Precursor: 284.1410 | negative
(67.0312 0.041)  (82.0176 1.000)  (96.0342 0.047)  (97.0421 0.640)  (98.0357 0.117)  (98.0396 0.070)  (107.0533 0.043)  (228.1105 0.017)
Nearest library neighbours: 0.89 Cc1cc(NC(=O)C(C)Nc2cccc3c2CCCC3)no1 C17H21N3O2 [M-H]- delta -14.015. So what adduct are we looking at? [M-H]-. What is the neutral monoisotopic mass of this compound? 285.1477. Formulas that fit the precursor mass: C7H21FN7O2P (+1.5 ppm), C16H19N3O2 (+1.9 ppm), C13H20FN3O3 (-2.1 ppm); 21 CHNOPSFCl formulas within 10 ppm. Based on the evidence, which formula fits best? C16H19N3O2. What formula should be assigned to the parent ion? C16H18N3O2-. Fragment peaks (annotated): 97.0421 C4H5N2O-; 96.0342 C4H4N2O-; 82.0176 C3H2N2O-; 67.0312 C3H3N2-. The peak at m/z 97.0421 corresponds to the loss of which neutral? C12H13NO. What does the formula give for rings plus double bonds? 9. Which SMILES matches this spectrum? Cc1cc(NC(=O)CNc2cccc3c2CCCC3)no1. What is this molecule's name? N-(5-methyl-1,2-oxazol-3-yl)-2-[(5,6,7,8-tetrahydronaphthalen-1-yl)amino]acetamide. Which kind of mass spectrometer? Bruker timsTOF Pro 2. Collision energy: 60 eV. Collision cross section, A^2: 172.1.
